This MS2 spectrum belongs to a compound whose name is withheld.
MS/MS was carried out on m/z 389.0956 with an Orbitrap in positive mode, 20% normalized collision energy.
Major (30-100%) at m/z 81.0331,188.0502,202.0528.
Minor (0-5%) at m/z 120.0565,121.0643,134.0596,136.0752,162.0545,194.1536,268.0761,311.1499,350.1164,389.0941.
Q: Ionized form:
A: [M+H]+
Q: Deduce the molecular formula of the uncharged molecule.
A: C19H17FN2O4S
Q: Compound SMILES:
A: O=C(c1cc(-c2ccc(F)cc2)c[nH]1)N1CC(S(=O)(=O)Cc2ccco2)C1
